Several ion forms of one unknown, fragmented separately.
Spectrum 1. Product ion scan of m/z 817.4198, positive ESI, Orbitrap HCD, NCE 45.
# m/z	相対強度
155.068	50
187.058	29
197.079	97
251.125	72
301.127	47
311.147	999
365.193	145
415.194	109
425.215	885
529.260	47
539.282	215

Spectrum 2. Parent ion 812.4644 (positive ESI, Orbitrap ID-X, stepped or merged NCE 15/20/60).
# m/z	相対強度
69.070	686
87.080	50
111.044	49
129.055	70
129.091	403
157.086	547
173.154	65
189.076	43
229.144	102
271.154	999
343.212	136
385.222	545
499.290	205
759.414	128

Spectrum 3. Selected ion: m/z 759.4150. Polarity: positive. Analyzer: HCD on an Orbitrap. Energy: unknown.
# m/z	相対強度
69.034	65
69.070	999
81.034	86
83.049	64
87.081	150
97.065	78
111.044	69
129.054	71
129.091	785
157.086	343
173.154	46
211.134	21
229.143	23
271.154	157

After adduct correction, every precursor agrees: 794.4306 from 817.4198 as [M+Na]+; 794.4306 from 812.4644 as [M+NH4]+; 794.4289 from 759.4150 as [M+H-2H2O]+.
Suggest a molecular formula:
C38H66O17
Interpreted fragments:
from the [M+Na]+ precursor, 539.282 C26H44NaO10+, 425.215 C20H34NaO8+, 415.194 C18H32NaO9+, 365.193 C18H30NaO6+, 311.147 C14H24NaO6+
Chemical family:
Organic acids and derivatives > Carboxylic acids and derivatives > Hexacarboxylic acids and derivatives
Deduced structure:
CCC(C)C(OC(C)=O)C(=O)OC(C(=O)OC(C(=O)OC(C(=O)OC(C(=O)OCC(O)C(O)C(O)C(O)CO)C(C)CC)C(C)CC)C(C)CC)C(C)CC
